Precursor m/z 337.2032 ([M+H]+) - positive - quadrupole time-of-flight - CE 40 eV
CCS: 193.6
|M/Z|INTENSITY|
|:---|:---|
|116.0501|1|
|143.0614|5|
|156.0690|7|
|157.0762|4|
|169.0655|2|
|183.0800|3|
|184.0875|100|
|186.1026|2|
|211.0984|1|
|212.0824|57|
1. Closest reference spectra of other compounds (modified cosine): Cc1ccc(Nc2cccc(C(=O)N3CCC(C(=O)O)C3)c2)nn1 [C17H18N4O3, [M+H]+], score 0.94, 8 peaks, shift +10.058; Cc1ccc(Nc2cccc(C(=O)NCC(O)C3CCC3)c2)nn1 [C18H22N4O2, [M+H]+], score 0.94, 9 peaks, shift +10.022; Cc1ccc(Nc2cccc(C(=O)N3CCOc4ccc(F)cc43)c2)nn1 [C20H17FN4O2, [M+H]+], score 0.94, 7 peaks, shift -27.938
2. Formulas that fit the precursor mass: C20H24N4O (+2.7 ppm), C14H26F2N4O3 (-4.1 ppm), C15H24F4N4 (+6.6 ppm), C13H21FN10 (+7.3 ppm); 25 CHNOPSFCl formulas within 10 ppm
3. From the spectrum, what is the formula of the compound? C20H24N4O
4. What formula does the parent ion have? C20H25N4O+
5. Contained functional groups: amide; aniline nitrogen; benzene ring
6. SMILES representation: C1CCC(C2CCN2C(=O)c2cccc(Nc3ccc(C)nn3)c2)C1
